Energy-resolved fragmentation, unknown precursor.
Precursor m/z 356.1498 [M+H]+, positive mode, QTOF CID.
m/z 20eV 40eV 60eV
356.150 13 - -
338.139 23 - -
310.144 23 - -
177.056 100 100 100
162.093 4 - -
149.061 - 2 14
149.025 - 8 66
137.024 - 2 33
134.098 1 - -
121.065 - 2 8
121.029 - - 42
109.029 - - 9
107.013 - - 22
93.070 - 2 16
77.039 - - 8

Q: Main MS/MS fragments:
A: 338.139 C20H20NO4+; 310.144 C19H20NO3+; 177.056 C10H9O3+; 149.061 C9H9O2+; 149.025 C8H5O3+; 137.024 C7H5O3+; 121.029 C7H5O2+; 107.013 C6H3O2+
Q: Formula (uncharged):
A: C20H21NO5
Q: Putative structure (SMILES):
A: CC(CNC(=O)c1ccc2c(c1)OCCCO2)(C(=O)O)c1ccccc1
